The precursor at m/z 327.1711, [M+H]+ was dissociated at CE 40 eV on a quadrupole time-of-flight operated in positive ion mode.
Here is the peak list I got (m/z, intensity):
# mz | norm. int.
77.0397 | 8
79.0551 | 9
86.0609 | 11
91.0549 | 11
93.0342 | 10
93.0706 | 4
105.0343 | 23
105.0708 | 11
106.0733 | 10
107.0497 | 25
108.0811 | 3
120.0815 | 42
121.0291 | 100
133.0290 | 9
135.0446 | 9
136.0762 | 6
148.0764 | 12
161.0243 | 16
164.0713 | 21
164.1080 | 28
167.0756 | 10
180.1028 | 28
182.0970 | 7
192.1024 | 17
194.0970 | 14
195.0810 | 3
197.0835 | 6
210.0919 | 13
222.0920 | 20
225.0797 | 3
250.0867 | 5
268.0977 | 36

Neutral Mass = 326.1630
Precursor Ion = C19H23N2O3+
Fragments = 268.0977 C16H14NO3+, 180.1028 C10H14NO2+, 164.1080 C10H14NO+, 121.0291 C7H5O2+, 120.0815 C8H10N+
Diagnostic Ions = 105.0343 = benzoyl
Formula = C19H22N2O3
Rdbe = 10
Groups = amide, benzene ring
Name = N-ethyl-N-methyl-3-{[(4-methylphenyl)carbamoyl]methoxy}benzamide
Smiles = CCN(C)C(=O)c1cccc(OCC(=O)Nc2ccc(C)cc2)c1
